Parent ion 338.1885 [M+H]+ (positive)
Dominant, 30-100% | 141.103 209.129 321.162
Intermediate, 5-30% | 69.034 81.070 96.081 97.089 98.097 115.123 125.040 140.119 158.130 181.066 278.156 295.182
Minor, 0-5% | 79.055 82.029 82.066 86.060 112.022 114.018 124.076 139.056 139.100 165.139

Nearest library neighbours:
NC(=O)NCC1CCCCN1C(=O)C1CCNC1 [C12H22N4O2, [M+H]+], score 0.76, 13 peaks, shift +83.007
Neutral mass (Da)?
337.1802
Elemental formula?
C17H24FN3O3
Unsaturation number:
7
In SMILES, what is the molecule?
NC(=O)NCC1CCCCN1C(=O)CCCOc1ccccc1F
Instrument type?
Bruker timsTOF Pro 2
Energy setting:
20/40/60 eV combined
Collision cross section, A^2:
175.5
